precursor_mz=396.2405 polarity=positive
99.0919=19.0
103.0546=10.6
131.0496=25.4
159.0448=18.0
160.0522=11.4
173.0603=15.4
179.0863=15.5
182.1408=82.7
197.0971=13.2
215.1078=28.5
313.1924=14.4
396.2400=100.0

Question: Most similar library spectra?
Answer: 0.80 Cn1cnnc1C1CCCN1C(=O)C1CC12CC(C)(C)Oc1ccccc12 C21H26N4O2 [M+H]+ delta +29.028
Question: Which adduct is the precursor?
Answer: [M+H]+
Question: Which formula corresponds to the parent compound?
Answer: C22H29N5O2
Question: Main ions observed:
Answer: 313.1924 C19H25N2O2+; 215.1078 C14H15O2+; 182.1408 C8H16N5+; 179.0863 C14H11+; 173.0603 C11H9O2+; 159.0448 C10H7O2+; 131.0496 C9H7O+; 99.0919 C5H11N2+
Question: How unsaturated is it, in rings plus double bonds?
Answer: 11
Question: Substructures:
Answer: amide, tertiary amine, benzene ring, piperazine
Question: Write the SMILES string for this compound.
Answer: Cc1nc(CN2CCN(C(=O)C3CC34CC(C)(C)Oc3ccccc34)CC2)n[nH]1
Question: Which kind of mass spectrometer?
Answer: Bruker timsTOF Pro 2
Question: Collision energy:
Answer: stepped 20/40/60 eV
Question: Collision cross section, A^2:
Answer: 202.1
